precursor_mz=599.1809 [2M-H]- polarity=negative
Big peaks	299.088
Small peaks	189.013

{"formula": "C13H17FN2O3S", "smiles": "O=C(Nc1ccc(F)c(S(N)(=O)=O)c1)C(C)CC(=C)C", "instrument": "Bruker timsTOF Pro 2", "collision_energy": "40 eV", "ccs": "228.9"}
